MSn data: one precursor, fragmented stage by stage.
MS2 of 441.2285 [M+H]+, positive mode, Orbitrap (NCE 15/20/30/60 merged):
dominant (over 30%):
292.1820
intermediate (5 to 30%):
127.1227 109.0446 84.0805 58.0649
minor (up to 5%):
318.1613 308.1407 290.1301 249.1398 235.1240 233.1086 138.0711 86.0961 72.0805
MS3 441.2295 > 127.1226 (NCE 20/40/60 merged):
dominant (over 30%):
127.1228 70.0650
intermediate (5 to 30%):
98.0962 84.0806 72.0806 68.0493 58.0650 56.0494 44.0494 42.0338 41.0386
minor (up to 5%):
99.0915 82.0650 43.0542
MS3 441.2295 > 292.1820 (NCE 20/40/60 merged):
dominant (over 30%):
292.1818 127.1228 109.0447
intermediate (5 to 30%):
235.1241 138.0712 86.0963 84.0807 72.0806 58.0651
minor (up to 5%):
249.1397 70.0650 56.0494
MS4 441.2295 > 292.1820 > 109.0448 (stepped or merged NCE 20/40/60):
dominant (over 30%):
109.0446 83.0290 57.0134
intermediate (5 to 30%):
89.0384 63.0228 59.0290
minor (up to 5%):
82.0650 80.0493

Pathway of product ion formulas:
C24H30FN4O3+ -(C17H15FN2O3)-> C7H15N2+
C24H30FN4O3+ -(C8H7NO2)-> C16H23FN3O+ -(C9H17N3O)-> C7H6F+
Which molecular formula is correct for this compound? C24H29FN4O3. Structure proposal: COc1ccc(NC(=O)N2CCCN(C3CCN(Cc4ccc(F)cc4)C3=O)CC2)cc1. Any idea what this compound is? 4-{1-[(4-FLUOROPHENYL)METHYL]-2-OXOPYRROLIDIN-3-YL}-N-(4-METHOXYPHENYL)-1,4-DIAZEPANE-1-CARBOXAMIDE.
